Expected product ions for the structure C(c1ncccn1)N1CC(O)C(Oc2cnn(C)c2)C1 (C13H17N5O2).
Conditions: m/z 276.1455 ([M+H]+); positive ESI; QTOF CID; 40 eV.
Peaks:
above 30% of base peak | 122.072 162.103
5-30% | 80.049 82.066 93.045 94.053 95.061 160.088
below 5% | 68.050 81.045 133.077 196.109
CCS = 165.0
